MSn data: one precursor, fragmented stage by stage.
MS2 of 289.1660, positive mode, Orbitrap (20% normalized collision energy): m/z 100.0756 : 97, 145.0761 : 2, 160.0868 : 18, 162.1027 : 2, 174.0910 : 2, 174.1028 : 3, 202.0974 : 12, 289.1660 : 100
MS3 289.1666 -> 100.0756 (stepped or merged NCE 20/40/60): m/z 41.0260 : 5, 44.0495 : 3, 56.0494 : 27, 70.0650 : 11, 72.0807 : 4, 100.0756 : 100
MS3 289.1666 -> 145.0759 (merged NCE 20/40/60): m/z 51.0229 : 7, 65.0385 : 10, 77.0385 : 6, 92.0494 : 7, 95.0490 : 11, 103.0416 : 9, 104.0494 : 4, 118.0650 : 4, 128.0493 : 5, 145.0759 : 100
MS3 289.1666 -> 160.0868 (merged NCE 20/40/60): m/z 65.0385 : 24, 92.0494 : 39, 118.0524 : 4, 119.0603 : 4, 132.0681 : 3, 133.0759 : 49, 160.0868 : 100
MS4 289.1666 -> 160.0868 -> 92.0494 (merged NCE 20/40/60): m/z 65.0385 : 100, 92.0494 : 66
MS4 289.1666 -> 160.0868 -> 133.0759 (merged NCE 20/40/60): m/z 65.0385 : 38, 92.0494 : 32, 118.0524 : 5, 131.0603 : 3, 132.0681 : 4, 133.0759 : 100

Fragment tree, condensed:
C15H21N4O2+ -(C10H11N3O)-> C5H10NO+
C15H21N4O2+ -(C6H12N2O2)-> C9H9N2+
C15H21N4O2+ -(C6H11NO2)-> C9H10N3+ -(C3H4N2)-> C6H6N+
C15H21N4O2+ -(C6H11NO2)-> C9H10N3+ -(CHN)-> C8H9N2+
ADDUCT	[M+H]+
FORMULA	C15H20N4O2
SMILES	Cn1c(CNC(=O)CN2CCOCC2)nc2ccccc21
